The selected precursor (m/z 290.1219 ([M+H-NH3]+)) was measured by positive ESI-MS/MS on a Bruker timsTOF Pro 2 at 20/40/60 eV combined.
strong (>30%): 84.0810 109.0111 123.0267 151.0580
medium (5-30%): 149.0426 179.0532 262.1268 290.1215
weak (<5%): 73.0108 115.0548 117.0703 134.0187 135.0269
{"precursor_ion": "C16H20NO2S+", "fragments": "262.1268 C15H20NOS+, 179.0532 C10H11OS+, 151.0580 C9H11S+, 149.0426 C9H9S+, 123.0267 C7H7S+, 109.0111 C6H5S+, 84.0810 C5H10N+", "diagnostic_ions": "84.0810 = tetrahydropyridinium (piperidine type)", "formula": "C16H22N2O2S", "groups": "amide, thioether, benzene ring, piperidine", "smiles": "CC(CSc1ccccc1)C(=O)N1CCCCC1C(N)=O"}
